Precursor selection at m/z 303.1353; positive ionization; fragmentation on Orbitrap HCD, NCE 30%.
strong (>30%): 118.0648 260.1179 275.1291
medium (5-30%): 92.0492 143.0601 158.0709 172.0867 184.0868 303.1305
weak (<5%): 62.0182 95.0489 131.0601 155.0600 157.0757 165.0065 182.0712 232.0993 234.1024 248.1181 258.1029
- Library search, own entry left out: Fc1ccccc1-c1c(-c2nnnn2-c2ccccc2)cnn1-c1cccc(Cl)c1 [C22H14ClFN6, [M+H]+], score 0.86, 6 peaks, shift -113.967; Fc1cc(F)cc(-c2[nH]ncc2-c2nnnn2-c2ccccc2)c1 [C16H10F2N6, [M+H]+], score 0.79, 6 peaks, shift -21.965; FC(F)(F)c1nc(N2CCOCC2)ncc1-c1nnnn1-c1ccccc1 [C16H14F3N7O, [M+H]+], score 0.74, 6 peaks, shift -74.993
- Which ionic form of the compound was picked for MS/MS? [M+H]+
- Chemical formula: C17H14N6
- Does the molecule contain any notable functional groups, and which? benzene ring, pyrazole
- What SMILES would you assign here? Cc1c(-c2nnnn2-c2ccccc2)cnn1-c1ccccc1
- So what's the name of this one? 5-(5-methyl-1-phenyl-1H-pyrazol-4-yl)-1-phenyl-1H-tetraazole
